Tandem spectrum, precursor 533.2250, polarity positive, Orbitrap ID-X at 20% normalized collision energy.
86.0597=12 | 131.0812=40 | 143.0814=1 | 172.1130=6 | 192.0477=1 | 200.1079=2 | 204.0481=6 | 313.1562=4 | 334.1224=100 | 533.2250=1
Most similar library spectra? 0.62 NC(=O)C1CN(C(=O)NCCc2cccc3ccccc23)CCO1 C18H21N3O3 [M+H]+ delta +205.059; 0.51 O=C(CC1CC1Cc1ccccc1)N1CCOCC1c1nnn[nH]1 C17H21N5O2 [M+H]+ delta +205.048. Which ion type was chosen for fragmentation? [M+H]+. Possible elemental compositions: C22H39ClF2N2O6S (-1.5 ppm), C19H33N8O8P (+3.4 ppm), C31H33ClF4O (+4.0 ppm), C26H33FN4O5S (+4.0 ppm); 207 CHNOPSFCl formulas within 5 ppm. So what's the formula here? C26H33FN4O5S. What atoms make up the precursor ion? C26H34FN4O5S+. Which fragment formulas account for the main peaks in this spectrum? 313.1562 C15H22FN2O4+; 204.0481 C11H10NOS+; 172.1130 C9H15FNO+; 131.0812 C5H11N2O2+; 86.0597 C4H8NO+. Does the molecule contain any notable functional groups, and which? amide; phenol; alcohol; benzene ring; pyrrolidine; thiazole. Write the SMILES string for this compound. Cc1ncsc1-c1ccc(CNC(=O)C2CC(O)CN2C(=O)C(NC(=O)C2(F)CC2)C(C)(C)C)c(O)c1.
